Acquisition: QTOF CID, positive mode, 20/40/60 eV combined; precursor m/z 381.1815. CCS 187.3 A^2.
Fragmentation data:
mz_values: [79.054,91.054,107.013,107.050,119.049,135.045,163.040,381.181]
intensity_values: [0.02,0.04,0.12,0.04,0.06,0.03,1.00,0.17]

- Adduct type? [M+H]+
- Calculate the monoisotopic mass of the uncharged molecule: 380.1736
- What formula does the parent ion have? C22H25N2O4+
- Top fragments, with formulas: 163.040 C9H7O3+; 119.049 C8H7O+; 107.013 C6H3O2+
- Assign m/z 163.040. C9H7O3+
- Loss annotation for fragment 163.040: C13H18N2O
- What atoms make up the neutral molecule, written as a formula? C22H24N2O4
- Total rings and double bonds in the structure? 12
- Which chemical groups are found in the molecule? amide, benzene ring
- Report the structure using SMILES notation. C1CCN(C(=O)c2cccc(C)c2)CCN1C(=O)c1cccc2c1OCCO2
